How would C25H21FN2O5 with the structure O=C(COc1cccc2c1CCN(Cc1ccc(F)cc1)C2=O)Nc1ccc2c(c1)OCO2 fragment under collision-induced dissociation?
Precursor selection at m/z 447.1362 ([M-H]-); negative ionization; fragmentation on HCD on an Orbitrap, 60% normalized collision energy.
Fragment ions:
- STRONG (over 30%): 270.0924,146.0239 [C8H4NO2-]
- MEDIUM (5 to 30%): 255.0690,251.0815,160.0395 [C9H6NO2-]
- WEAK (up to 5%): 360.1266,161.0472 [C9H7NO2-],93.0339 [C6H5O-]
